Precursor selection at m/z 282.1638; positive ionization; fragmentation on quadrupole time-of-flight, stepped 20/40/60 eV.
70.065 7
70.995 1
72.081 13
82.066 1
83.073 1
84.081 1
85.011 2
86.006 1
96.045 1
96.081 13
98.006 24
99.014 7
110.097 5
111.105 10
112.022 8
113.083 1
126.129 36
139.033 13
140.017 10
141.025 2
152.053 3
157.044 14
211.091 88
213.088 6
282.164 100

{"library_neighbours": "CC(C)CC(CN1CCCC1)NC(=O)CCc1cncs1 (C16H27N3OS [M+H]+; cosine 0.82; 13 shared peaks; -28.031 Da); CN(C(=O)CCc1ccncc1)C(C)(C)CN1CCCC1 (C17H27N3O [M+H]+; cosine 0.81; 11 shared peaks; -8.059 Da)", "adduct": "[M+H]+", "neutral_mass": "281.1562", "formula": "C14H23N3OS", "fragments": "211.091 C10H15N2OS+, 157.044 C6H9N2OS+, 126.129 C8H16N+, 98.006 C4H4NS+, 96.081 C6H10N+", "diagnostic_ions": "70.065 = pyrrolinium (proline/pyrrolidine immonium)", "smiles": "CC(C)(CN1CCCC1)NC(=O)CCc1cncs1", "name": "N-[2-methyl-1-(pyrrolidin-1-yl)propan-2-yl]-3-(1,3-thiazol-5-yl)propanamide"}
